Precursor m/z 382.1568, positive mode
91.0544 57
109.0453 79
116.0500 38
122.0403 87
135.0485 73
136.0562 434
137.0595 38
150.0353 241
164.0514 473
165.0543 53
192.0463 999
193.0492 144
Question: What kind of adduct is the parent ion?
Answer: [M+H]+
Question: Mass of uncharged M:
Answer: 381.1489
Question: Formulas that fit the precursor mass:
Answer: C16H23F4N3OS (-0.7 ppm), C21H20FN3O3 (+1.7 ppm), C19H28NO3PS (-8.5 ppm), C13H21F2N5O6 (+9.3 ppm); 99 CHNOPSFCl formulas within 10 ppm
Question: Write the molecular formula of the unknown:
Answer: C21H20FN3O3
Question: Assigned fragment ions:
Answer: 192.0463 C10H7FNO2+, 164.0514 C9H7FNO+, 150.0353 C8H5FNO+, 136.0562 C8H7FN+, 135.0485 C8H6FN+, 122.0403 C7H5FN+, 109.0453 C7H6F+, 91.0544 C7H7+
Question: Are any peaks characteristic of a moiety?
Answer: 109.0453 = fluorobenzyl, 91.0544 = benzyl/tropylium
Question: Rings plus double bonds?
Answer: 13
Question: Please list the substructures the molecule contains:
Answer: amide; lactam; benzene ring; aryl fluoride
Question: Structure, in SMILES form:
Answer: Fc1cc2c(cc1C(=O)NC1CCC(=O)NC1c1ccccc1)CCC(=O)N2
Question: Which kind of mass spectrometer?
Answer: Bruker timsTOF Pro 2
Question: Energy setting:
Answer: 60 eV
Question: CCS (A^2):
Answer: 199.4
